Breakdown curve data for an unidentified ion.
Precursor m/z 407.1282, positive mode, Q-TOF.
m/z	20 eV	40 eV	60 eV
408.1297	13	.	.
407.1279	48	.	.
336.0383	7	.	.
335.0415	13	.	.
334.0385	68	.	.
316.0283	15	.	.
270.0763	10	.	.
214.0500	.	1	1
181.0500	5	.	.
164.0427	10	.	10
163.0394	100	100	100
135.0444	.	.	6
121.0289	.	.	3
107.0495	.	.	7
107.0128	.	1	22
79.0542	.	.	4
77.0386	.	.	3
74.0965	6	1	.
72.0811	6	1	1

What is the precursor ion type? [M+H]+. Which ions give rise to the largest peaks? 334.0385 C15H12NO6S+, 316.0283 C15H10NO5S+, 163.0394 C9H7O3+, 107.0128 C6H3O2+. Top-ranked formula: C19H22N2O6S. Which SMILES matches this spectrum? CCN(CC)S(=O)(=O)c1ccc(O)c(NC(=O)c2cccc3c2OCCO3)c1. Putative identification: N-[5-(diethylsulfamoyl)-2-hydroxyphenyl]-2,3-dihydro-1,4-benzodioxine-5-carboxamide.
